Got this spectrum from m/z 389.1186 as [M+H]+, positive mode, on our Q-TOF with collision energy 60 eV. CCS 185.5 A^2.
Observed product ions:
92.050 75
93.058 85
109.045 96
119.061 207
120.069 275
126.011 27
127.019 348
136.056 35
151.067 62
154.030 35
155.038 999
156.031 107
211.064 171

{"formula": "C19H18ClFN4O2", "smiles": "CCC(=O)Nc1ccc(Cl)c(NCc2nc(-c3ccc(C)c(F)c3)no2)c1"}
